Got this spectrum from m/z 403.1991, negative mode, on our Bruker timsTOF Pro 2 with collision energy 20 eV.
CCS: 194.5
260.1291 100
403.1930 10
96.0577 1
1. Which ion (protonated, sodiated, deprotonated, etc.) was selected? [M+HCOO]-
2. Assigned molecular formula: C19H26N4O3
3. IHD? 9
4. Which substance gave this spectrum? 1-{3-hydroxy-3-[(4-methyl-4H-1,2,4-triazol-3-yl)methyl]piperidin-1-yl}-2-[3-(methoxymethyl)phenyl]ethan-1-one
5. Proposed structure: COCc1cccc(CC(=O)N2CCCC(O)(Cc3nncn3C)C2)c1
